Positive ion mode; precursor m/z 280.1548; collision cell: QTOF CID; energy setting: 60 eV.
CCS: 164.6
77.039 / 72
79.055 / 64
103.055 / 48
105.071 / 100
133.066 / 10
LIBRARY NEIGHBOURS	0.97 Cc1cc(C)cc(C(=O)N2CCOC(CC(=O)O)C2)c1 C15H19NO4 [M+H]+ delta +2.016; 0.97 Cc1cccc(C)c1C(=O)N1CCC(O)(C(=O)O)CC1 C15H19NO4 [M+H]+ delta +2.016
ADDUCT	[M+H]+
NEUTRAL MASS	279.1471
FORMULA	C15H21NO4
GROUPS	carboxylic acid, amide, methoxy, benzene ring
NAME	3-[1-(3,5-dimethylphenyl)-N-(2-methoxyethyl)formamido]propanoic acid
SMILES	COCCN(CCC(=O)O)C(=O)c1cc(C)cc(C)c1
